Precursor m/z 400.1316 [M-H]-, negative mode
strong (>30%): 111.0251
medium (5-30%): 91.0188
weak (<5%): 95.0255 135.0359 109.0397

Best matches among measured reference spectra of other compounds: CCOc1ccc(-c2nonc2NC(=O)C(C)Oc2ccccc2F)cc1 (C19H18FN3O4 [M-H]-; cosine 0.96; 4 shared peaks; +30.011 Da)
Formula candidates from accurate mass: C20H20FN3O5 (+0.4 ppm), C15H21ClFN7O3 (+2.6 ppm), C24H20FN3S (+6.7 ppm), C17H30Cl2FNO2S (+7.6 ppm); 140 CHNOPSFCl formulas within 10 ppm
Neutral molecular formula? C20H20FN3O5
Functional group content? amide, methoxy, benzene ring, aryl fluoride
Structure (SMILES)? CCC(Oc1ccc(F)cc1)C(=O)Nc1nonc1-c1ccc(OC)c(OC)c1
MS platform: Bruker timsTOF Pro 2
Collision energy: 60 eV
Collision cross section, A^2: 188.1
